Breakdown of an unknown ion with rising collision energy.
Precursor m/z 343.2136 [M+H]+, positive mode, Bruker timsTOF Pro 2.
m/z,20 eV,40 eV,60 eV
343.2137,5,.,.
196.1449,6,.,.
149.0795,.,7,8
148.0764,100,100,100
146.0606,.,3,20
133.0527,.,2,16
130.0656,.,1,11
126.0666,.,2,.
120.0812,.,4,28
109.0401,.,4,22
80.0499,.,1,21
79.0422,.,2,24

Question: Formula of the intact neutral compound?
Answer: C19H26N4O2
Question: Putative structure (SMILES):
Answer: CCC(CC)n1ncc(C(=O)NC2CCOC2c2ccncc2)c1C
